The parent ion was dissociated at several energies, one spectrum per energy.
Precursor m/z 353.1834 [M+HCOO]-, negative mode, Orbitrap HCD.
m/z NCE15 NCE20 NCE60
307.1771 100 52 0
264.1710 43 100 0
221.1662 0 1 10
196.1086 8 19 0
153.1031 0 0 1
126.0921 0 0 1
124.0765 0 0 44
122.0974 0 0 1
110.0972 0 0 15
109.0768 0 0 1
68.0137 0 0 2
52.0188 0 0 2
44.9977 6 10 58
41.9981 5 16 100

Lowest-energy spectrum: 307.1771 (C15H23N4O3-) on top. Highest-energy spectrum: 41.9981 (CNO-) on top.
FRAGMENTS: 307.1771 C15H23N4O3-, 196.1086 C9H14N3O2-, 124.0765 C7H10NO-, 41.9981 CNO-
FORMULA: C15H24N4O3
SMILES: CC(C)(C)n1cc(CNC(=O)NCC2CCC2)c(=O)[nH]c1=O
